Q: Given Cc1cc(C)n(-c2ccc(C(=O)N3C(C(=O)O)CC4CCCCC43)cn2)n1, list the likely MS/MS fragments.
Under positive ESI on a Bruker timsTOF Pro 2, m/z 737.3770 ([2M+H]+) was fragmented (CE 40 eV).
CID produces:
200.082 (12), 218.094 (2), 369.192 (100)
CCS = 277.4
